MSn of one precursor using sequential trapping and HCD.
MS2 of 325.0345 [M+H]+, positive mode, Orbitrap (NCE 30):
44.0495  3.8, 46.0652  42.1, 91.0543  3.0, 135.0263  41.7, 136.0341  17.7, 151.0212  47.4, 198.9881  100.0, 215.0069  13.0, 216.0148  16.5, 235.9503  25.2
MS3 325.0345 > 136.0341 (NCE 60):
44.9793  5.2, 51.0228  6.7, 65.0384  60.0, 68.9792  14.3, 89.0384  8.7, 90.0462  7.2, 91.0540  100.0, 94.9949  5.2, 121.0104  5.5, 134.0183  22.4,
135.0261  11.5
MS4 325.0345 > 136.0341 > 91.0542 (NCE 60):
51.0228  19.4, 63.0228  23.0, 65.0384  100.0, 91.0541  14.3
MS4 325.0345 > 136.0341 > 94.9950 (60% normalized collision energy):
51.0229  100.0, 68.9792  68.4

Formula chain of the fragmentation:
C10H17N2O4S3+ -(C2H9N2O4S2)-> C8H8S+ -(CHS)-> C7H7+
C10H17N2O4S3+ -(C2H9N2O4S2)-> C8H8S+ -(C3H5)-> C5H3S+
What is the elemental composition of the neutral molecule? C10H16N2O4S3
Class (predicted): Thiophenes / 2,3,5-trisubstituted thiophenes
Structure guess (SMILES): CCNC1CC(C)S(=O)(=O)c2sc(S(N)(=O)=O)cc21
So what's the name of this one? dorzolamide
